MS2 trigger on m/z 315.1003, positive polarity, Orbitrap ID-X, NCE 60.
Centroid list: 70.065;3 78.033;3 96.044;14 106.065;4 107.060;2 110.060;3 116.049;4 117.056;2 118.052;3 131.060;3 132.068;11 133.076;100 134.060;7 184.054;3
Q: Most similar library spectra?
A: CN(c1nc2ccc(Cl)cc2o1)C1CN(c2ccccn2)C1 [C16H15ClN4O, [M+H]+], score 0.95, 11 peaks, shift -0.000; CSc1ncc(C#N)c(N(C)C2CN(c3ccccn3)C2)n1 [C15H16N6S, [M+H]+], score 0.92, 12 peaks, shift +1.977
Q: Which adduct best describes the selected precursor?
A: [M+H]+
Q: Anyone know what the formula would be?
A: C13H18N2O5S
Q: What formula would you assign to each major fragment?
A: 110.060 C6H8NO+; 106.065 C7H8N+; 96.044 C5H6NO+; 70.065 C4H8N+
Q: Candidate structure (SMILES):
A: c1(=O)cc(C)[nH]cc1OCC(=O)NCC1CCS(=O)(=O)C1
